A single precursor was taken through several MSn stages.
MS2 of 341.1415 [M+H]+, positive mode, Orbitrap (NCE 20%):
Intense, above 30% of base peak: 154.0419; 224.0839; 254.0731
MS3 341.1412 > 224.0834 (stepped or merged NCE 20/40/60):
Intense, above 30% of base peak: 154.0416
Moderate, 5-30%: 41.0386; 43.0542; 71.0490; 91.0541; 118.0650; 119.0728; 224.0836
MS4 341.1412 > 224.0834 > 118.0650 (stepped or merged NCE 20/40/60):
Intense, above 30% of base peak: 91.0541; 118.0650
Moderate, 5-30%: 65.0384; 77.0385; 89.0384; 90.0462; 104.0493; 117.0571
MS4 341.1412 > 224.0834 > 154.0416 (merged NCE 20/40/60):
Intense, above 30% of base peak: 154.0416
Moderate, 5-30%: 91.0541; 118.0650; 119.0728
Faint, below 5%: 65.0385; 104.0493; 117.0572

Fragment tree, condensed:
C20H22ClN2O+ -(C8H7N)-> C12H15ClNO+ -(C4H7ClO)-> C8H8N+
C20H22ClN2O+ -(C8H7N)-> C12H15ClNO+ -(C4H6O)-> C8H9ClN+
1. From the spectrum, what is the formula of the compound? C20H21ClN2O
2. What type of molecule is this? Organoheterocyclic compounds > Indoles and derivatives > Indoles
3. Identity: N-[2-(2-chlorophenyl)-2-(1H-indol-3-yl)ethyl]-2-methylpropanamide
4. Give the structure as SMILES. CC(C)C(=O)NCC(c1ccccc1Cl)c1c[nH]c2ccccc12
